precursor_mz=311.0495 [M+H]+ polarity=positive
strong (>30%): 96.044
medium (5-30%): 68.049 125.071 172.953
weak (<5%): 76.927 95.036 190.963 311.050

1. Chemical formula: C12H15BrN4O
2. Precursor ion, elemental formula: C12H16BrN4O+
3. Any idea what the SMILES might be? Cc1cc(CN2CC(Cn3cc(Br)cn3)C2)on1
4. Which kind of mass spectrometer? Orbitrap ID-X
5. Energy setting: NCE 45%
